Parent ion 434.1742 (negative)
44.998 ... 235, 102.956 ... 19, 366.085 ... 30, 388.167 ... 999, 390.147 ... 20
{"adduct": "[M+HCOO]-", "neutral_mass": "389.1764", "formula": "C21H20FN7", "fragments": "388.167 C21H19FN7-", "rdbe": "15", "smiles": "CC(Nc1cc(-c2cnn(C)c2)cc(Nc2cnccn2)n1)c1ccc(F)cc1", "name": "ilginatinib", "instrument": "Orbitrap ID-X", "collision_energy": "15% (normalized)"}
